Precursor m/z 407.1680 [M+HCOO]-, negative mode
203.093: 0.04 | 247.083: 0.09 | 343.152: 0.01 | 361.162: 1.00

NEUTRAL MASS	362.1703
FORMULA	C16H22N6O4
FRAGMENTS	361.162 C16H21N6O4-; 247.083 C11H11N4O3-; 203.093 C10H11N4O-
CLASS	Amino acids, peptides, and analogues
NP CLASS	Amino acids and Peptides > Small peptides
SMILES	NC(=O)C1CCCN1C(=O)C(Cc1cnc[nH]1)NC(=O)C1CCC(=O)N1
NAME	protirelin
MAIN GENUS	Homo
INSTRUMENT	Orbitrap ID-X
COLLISION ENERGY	15% (normalized)
